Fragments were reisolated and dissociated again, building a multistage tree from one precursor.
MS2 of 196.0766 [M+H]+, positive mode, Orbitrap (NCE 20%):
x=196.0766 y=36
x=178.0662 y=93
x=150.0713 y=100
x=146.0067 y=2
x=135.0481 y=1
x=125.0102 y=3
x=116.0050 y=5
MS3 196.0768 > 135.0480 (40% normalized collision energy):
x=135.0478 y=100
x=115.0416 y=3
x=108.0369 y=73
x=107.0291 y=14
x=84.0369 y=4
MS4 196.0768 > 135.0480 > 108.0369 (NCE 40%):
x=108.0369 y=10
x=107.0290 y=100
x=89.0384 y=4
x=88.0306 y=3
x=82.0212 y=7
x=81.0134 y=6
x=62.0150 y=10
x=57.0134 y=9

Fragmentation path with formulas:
C10H11FNO2+ -(C2H5O2)-> C8H6FN+ -(CHN)-> C7H5F+
{"formula": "C10H10FNO2", "name": "6-fluoro-1,2,3,4-tetrahydroquinoline-3-carboxylic acid", "smiles": "O=C(O)C1CNc2ccc(F)cc2C1"}
